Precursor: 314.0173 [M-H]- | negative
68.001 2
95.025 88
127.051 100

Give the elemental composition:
C12H11ClFN3O2S
Notes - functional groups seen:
amide; methoxy; benzene ring; aryl fluoride; aryl chloride
Propose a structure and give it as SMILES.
COCCC(=O)Nc1nnc(-c2c(F)cccc2Cl)s1
MS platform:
Bruker timsTOF Pro 2
Which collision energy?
60 eV
CCS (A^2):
171.0
